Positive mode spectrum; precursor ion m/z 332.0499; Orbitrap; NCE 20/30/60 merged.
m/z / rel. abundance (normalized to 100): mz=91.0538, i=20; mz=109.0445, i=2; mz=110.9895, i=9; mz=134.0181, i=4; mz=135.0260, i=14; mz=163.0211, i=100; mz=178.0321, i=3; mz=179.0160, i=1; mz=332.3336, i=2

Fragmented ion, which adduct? [M+H]+. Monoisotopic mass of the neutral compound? 331.0434. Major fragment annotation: 163.0211 C9H7OS+; 135.0260 C8H7S+; 91.0538 C7H7+. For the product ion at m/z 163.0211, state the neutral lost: C8H8ClNO. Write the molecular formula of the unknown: C17H14ClNO2S. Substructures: amide, benzene ring, furan, thiophene, aryl chloride. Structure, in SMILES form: O=C(Cc1ccccc1Cl)NCc1ccc(-c2cccs2)o1.
